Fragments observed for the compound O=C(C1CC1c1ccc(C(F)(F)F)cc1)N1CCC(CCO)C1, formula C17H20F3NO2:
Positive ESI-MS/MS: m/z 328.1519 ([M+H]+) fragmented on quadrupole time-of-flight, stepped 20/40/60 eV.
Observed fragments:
strong (>30%): 116.1079 [C6H14NO+] 127.0551 193.0465 213.0527 328.1523
medium (5-30%): 98.0971 [C6H12N+] 99.0812 [C6H11O+] 115.0550 116.0626 [C9H8+] 144.0580 145.0492 159.0423 [C8H6F3+] 164.0436 [C10H6F2+] 165.0516 [C10H7F2+] 185.0580 [C10H8F3+] 195.0423
